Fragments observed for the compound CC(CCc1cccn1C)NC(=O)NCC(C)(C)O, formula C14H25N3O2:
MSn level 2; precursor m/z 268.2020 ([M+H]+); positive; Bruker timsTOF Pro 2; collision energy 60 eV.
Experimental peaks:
72.0814 [5.5] C4H10N+
77.0388 [2.1] C6H5+
78.0344 [4.4] C5H4N+
80.0498 [3.2] C5H6N+
92.0498 [2.2] C6H6N+
93.0573 [12.8] C6H7N+
94.0654 [100.0] C6H8N+
106.0654 [2.1] C7H8N+
Ion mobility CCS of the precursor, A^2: 161.1
